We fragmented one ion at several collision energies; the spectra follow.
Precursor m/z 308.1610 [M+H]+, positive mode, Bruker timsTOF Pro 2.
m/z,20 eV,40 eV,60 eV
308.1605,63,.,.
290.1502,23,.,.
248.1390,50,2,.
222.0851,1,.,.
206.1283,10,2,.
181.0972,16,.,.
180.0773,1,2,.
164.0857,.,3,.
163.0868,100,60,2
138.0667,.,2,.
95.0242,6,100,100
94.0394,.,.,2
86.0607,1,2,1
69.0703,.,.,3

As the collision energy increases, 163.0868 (C9H11N2O+) gives way to 95.0242 (C4H3N2O+) as the dominant ion.
Q: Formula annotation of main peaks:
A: 290.1502 C15H20N3O3+, 248.1390 C13H18N3O2+, 206.1283 C11H16N3O+, 163.0868 C9H11N2O+, 95.0242 C4H3N2O+
Q: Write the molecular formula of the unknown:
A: C15H21N3O4
Q: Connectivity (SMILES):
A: O1CCN(C(=O)c2ccn(C3CCCC3)n2)C(CC(=O)O)C1
